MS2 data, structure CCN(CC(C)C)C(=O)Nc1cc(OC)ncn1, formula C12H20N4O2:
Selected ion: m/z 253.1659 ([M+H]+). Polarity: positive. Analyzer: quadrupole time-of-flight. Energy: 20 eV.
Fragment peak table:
     Mass Rel. Int.       ion
  102.129        27   C6H16N+
  111.020         2
  128.108         7  C7H14NO+
  152.046       100 C6H6N3O2+
  253.167        37 C12H21N4O2+
